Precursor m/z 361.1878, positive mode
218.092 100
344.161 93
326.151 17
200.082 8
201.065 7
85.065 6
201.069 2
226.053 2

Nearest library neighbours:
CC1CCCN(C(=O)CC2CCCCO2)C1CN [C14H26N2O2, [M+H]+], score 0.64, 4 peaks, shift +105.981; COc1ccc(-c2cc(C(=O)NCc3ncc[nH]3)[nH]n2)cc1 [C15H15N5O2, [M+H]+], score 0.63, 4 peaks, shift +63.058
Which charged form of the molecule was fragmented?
[M+NH4]+
MolecularFormula:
C18H21N3O4
Annotate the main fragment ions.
344.161 C18H22N3O4+, 326.151 C18H20N3O3+, 218.092 C11H12N3O2+, 201.065 C11H9N2O2+, 200.082 C11H10N3O+
List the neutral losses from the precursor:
H3N (ammonia from the adduct) to 344.161
Structure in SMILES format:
O=C(CC1CCCCO1)NCc1cccc(-n2ccc(C(=O)O)n2)c1
Instrument:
Bruker timsTOF Pro 2
CE:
20 eV
Collision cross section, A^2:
273.4
